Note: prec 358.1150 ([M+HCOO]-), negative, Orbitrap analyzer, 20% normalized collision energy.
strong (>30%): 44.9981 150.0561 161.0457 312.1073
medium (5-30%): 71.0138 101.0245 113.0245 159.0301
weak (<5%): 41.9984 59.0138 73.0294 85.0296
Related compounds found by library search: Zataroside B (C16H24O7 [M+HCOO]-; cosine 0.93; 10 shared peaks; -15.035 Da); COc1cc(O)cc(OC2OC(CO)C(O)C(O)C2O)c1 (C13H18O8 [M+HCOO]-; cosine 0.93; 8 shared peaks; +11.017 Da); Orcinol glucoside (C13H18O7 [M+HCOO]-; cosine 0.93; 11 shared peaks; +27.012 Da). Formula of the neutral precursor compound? C14H19NO7. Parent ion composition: C15H20NO9-. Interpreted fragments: 161.0457 C6H9O5-, 159.0301 C6H7O5-, 150.0561 C8H8NO2-, 113.0245 C5H5O3-, 101.0245 C4H5O3-, 73.0294 C3H5O2-, 71.0138 C3H3O2-, 44.9981 CHO2-. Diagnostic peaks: 113.0245 = hexuronic-acid or hexose ring fragment; 59.0138 = acetate or sugar cross-ring ion; 41.9984 = cyanate. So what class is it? Fatty acyl glycosides. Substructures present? amide, alcohol, glycoside, benzene ring. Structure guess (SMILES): OCC1OC(OC(C(N)=O)c2ccccc2)C(O)C(O)C1O.
